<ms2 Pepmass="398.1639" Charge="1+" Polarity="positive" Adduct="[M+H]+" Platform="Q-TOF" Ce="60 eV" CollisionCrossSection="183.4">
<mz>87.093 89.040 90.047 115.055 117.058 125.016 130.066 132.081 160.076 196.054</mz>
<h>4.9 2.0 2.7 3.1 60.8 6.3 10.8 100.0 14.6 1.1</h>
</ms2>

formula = C22H24ClN3O2
smiles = O=C(Cc1ccccc1Cl)N1CCN(C(=O)C2CCCc3cccnc32)CC1
